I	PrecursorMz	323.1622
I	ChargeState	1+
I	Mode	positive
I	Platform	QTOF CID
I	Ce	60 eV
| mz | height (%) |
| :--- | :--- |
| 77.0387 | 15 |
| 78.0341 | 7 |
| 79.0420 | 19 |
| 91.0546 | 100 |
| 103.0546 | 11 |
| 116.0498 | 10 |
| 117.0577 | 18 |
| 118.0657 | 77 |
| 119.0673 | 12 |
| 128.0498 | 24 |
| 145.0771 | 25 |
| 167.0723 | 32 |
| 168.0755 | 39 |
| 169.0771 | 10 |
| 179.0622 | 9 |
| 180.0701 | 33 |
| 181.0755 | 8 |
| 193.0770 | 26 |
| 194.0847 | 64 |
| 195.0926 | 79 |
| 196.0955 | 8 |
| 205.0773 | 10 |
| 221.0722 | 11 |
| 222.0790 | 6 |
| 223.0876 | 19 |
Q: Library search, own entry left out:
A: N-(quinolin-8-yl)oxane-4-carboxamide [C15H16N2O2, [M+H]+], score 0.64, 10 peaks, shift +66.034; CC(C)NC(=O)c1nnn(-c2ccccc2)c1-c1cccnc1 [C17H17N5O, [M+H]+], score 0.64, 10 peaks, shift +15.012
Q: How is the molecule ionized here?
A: [M+H]+
Q: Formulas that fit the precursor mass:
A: C19H21F3O (+1.5 ppm), C17H18N6O (+2.2 ppm), C15H28Cl2N2O (-9.1 ppm); 39 CHNOPSFCl formulas within 10 ppm
Q: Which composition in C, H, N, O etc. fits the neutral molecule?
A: C17H18N6O
Q: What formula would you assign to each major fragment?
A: 223.0876 C14H11N2O+; 195.0926 C13H11N2+; 194.0847 C13H10N2+; 193.0770 C13H9N2+; 180.0701 C12H8N2+; 167.0723 C12H9N+; 118.0657 C8H8N+; 91.0546 C7H7+
Q: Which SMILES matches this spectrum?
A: CNC(=O)c1cccnc1NCc1ccc(Cn2cncn2)cc1
